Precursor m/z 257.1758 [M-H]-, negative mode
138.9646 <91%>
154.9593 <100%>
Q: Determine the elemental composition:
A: C14H26O4
Q: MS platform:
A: Orbitrap ID-X
Q: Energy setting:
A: NCE 60%
